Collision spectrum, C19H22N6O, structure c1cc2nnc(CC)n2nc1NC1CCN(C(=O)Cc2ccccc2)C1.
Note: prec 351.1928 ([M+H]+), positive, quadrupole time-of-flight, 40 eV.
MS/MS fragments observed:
164.094, 100 (C7H10N5+); 351.193, 72 (C19H23N6O+); 188.107, 35 (C12H14NO+); 91.054, 32 (C7H7+); 216.125, 26 (C11H14N5+); 233.151, 24 (C11H17N6+); 149.082, 22 (C7H9N4+); 70.065, 10 (C4H8N+); 190.110, 7 (C9H12N5+); 204.123, 7 (C10H14N5+); 133.076, 5; 176.093, 4 (C8H10N5+); 205.119, 4 (C9H13N6+); 135.080, 3; 68.050, 3 (C4H6N+); 106.065, 2 (C7H8N+); 202.109, 2 (C10H12N5+)
